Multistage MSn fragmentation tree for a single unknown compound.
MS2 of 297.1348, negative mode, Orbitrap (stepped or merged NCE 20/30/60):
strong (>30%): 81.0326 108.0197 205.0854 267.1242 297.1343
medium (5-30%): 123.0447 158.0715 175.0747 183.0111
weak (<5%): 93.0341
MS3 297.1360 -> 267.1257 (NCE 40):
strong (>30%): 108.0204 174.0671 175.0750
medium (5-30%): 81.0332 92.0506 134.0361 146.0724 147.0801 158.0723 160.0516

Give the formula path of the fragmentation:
C16H17N4O2- -(CH2O)-> C15H15N4O-
- State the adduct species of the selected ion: [M-H]-
- Which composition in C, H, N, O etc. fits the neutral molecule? C16H18N4O2
- Canonical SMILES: O=C(Nc1cnn(Cc2ccncc2)c1)C1CC12CCOC2
